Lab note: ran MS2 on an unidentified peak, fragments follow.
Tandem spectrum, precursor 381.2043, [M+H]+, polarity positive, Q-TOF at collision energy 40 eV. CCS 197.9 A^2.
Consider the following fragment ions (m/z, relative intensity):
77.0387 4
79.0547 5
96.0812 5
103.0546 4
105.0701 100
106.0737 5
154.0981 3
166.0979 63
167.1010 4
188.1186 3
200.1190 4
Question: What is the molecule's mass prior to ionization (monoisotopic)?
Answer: 380.1961
Question: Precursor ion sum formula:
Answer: C20H25N6O2+
Question: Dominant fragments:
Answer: 200.1190 C12H14N3+; 188.1186 C11H14N3+; 166.0979 C8H12N3O+; 154.0981 C7H12N3O+; 105.0701 C8H9+; 103.0546 C8H7+; 79.0547 C6H7+; 77.0387 C6H5+
Question: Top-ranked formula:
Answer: C20H24N6O2
Question: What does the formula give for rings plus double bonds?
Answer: 12
Question: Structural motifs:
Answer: amide, benzene ring, pyrazole
Question: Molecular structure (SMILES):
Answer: c12nn(CC(=O)Nc3ccnn3Cc3cccc(C)c3)c(=O)n1CCCCC2
